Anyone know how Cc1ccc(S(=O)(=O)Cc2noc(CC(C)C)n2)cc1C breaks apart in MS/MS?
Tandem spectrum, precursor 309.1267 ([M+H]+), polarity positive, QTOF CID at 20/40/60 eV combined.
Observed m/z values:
- 309.127 (100) (C15H21N2O3S+);
- 161.108 (67);
- 146.084 (36);
- 153.037 (19) (C8H9OS+);
- 140.095 (12) (C7H12N2O+);
- 91.055 (11) (C7H7+);
- 145.077 (10);
- 85.065 (10);
- 139.087 (9) (C7H11N2O+);
- 105.070 (7) (C8H9+);
- 119.084 (6);
- 134.097 (5);
- 106.075 (5);
- 225.069 (4) (C10H13N2O2S+);
- 125.042 (3) (C7H9S+);
- 121.089 (2);
- 77.039 (2) (C6H5+);
- 144.081 (2);
- 79.054 (2);
- 103.055 (2) (C8H7+)
